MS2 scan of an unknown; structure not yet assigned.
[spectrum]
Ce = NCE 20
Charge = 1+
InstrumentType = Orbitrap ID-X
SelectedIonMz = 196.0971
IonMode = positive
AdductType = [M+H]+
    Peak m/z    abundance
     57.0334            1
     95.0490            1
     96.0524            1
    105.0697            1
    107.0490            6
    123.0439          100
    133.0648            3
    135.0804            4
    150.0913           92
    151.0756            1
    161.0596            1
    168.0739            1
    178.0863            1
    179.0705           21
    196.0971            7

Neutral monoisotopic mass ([M+H]+): 196.0971 - 1.0073 = 195.0898 Da
How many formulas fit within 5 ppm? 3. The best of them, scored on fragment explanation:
C10H13NO3 +1.4 ppm, 99%
C8H15F2NS +2.5 ppm, 9%
C7H14FNO4 -4.4 ppm, 0%
Under C10H13NO3, m/z 150.0913 reads as C9H12NO+; under C8H15F2NS it has no valid formula.
best_formula=C10H13NO3 ppm_error=+1.4 rdbe=5
Diagnostic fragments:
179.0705 C10H11O3+, loss of ammonia (H3N)
150.0913 C9H12NO+, loss of formic acid (or H2O + CO) (CH2O2)
135.0804 C9H11O+, loss of CH3NO2
107.0490 C7H7O+, loss of C3H7NO2; hydroxybenzyl
Substructure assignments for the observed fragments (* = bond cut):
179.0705 *C(C)(Cc1ccc(O)cc1)C(=O)O
150.0913 *C(C)(N)Cc1ccc(O)cc1
135.0804 *C(*)(C)Cc1ccc(O)cc1
107.0490 *Cc1ccc(O)cc1
It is Metyrosine, C10H13NO3; SMILES string c1cc(O)ccc1CC(C)(N)C(=O)O.
Note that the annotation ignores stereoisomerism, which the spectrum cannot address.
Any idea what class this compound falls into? Phenylpropanoic acids
